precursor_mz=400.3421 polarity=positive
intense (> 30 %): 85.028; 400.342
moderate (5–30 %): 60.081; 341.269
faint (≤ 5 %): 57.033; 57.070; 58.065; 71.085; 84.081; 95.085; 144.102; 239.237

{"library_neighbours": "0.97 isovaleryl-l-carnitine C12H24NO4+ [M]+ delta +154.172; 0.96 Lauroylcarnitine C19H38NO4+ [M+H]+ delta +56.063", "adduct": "[M]+", "formula": "C23H46NO4+", "fragments": "341.269 C20H37O4+; 85.028 C4H5O2+; 60.081 C3H10N+", "class": "Fatty acid esters", "np_class": "Fatty acids > Fatty esters", "smiles": "CCCCCCCCCCCCCCCC(=O)OC(CC(=O)O)C[N+](C)(C)C", "name": "Palmitoylcarnitine", "main_genus": "Homo", "instrument": "Orbitrap ID-X, MSn scans merged into one pseudo-MS2", "collision_energy": "stepped or merged NCE 20/40/45/60"}
